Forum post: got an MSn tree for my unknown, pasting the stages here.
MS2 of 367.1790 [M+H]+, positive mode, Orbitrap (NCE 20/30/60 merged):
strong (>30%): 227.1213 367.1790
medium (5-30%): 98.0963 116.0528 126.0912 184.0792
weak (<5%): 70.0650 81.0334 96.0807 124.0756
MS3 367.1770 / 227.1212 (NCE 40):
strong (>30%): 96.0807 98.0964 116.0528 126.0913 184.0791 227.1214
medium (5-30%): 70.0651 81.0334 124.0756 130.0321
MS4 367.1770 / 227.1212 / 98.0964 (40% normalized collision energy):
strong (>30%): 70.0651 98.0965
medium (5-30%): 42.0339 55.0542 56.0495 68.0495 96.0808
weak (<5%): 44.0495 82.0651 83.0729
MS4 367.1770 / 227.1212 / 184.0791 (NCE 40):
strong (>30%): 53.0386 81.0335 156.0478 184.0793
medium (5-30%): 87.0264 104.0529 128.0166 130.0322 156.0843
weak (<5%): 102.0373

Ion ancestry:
C17H27N4O3S+, minus C6H8N2O2 gives C11H19N2OS+, minus C5H7NOS gives C6H12N+
C17H27N4O3S+, minus C6H8N2O2 gives C11H19N2OS+, minus C2H5N gives C9H14NOS+
{"formula": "C17H26N4O3S", "smiles": "O=C(C1CCCN(Cc2nnc(C3CCOC3)o2)C1)N1CCSCC1"}
